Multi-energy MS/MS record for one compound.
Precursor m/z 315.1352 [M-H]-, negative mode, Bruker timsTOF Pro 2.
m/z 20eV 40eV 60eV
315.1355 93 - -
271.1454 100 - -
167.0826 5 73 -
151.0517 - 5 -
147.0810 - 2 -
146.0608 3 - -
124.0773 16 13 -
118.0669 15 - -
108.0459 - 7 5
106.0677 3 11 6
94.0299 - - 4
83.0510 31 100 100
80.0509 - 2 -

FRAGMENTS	271.1454 C16H19N2O2-; 167.0826 C8H11N2O2-; 124.0773 C7H10NO-; 118.0669 C8H8N-; 106.0677 C7H8N-
FORMULA	C17H20N2O4
SMILES	Cc1cc(CNC(=O)C(C)c2c(C)noc2C)ccc1C(=O)O
